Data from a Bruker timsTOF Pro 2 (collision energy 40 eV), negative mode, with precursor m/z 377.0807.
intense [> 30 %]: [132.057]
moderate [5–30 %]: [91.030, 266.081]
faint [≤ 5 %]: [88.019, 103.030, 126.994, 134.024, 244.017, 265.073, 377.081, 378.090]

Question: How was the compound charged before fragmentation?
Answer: [M-H]-
Question: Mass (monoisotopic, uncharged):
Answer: 378.0884
Question: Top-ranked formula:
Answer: C20H15ClN4O2
Question: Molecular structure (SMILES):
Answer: Cc1nnc2ccc(C(=O)Nc3ccc(Oc4ccccc4Cl)cc3)cn12
